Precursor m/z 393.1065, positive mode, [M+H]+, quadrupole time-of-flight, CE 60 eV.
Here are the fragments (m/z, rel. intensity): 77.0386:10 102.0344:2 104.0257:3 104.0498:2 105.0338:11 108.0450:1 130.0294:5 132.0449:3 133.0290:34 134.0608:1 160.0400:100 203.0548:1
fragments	132.0449 C8H6NO+; 105.0338 C7H5O+; 104.0257 C7H4O+; 77.0386 C6H5+
diagnostic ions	105.0338 = benzoyl; 77.0386 = phenyl
formula	C19H15F3N2O4
groups	amide, imide, methoxy, benzene ring, trifluoromethyl
smiles	COc1ccccc1N(CC(F)(F)F)C(=O)CN1C(=O)c2ccccc2C1=O
